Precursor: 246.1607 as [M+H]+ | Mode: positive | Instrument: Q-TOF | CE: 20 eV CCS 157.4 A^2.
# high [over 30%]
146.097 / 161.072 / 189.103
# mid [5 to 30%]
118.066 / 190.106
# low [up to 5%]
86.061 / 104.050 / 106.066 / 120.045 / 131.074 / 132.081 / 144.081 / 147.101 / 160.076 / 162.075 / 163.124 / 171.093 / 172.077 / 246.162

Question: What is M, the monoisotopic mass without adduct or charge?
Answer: 245.1528
Question: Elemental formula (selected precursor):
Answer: C14H20N3O+
Question: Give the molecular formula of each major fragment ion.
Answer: 189.103 C11H13N2O+, 161.072 C9H9N2O+, 146.097 C10H12N+
Question: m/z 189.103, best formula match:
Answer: C11H13N2O+
Question: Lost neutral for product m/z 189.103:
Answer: C3H7N
Question: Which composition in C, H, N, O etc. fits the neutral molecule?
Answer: C14H19N3O
Question: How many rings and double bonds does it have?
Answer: 7
Question: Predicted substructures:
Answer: aniline nitrogen, urea, benzene ring, pyrrolidine
Question: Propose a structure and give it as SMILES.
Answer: O=C(NC1CC1)N1CCC(Nc2ccccc2)C1
